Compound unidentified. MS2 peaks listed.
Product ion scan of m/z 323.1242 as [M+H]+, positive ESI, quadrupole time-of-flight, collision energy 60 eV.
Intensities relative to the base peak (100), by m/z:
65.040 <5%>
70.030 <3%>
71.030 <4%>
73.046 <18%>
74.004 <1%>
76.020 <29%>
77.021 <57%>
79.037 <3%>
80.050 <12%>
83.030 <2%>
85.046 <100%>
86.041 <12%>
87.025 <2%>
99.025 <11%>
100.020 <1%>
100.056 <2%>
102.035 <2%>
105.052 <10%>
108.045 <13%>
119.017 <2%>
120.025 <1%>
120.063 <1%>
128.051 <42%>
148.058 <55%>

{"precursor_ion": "C13H21F2N2O3S+", "formula": "C13H20F2N2O3S", "smiles": "O=C(N1CCC(F)(F)CC1)N(C1CC1)C1CCS(=O)(=O)C1"}
